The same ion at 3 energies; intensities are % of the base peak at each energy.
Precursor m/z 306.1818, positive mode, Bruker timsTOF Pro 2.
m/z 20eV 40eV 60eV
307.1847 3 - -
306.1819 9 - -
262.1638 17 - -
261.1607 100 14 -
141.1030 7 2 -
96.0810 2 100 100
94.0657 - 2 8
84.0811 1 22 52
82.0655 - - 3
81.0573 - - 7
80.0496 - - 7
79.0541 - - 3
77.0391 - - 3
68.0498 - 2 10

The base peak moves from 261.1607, C15H21N2O2+, at the lowest energy to 96.0810, C6H10N+, at the highest.
Question: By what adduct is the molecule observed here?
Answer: [M+H]+
Question: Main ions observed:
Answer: 261.1607 C15H21N2O2+, 96.0810 C6H10N+, 84.0811 C5H10N+, 68.0498 C4H6N+
Question: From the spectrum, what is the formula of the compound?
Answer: C16H23N3O3
Question: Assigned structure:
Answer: NC(=O)C1CCCCN1CC(=O)NCCOc1ccccc1
